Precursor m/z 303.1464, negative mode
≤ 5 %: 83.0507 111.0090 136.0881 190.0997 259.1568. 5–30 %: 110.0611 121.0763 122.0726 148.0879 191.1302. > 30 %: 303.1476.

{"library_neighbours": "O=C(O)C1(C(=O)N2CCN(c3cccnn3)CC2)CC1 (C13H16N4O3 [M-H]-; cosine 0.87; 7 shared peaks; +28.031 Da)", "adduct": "[M-H]-", "formula": "C15H20N4O3", "groups": "carboxylic acid, amide, piperazine, pyrimidine", "smiles": "Cc1cc(N2CCN(C(=O)C3CC3C(=O)O)CC2)nc(C)n1", "name": "2-[4-(2,6-dimethylpyrimidin-4-yl)piperazine-1-carbonyl]cyclopropane-1-carboxylic acid", "instrument": "Bruker timsTOF Pro 2", "collision_energy": "20/40/60 eV combined", "ccs": "182.9"}
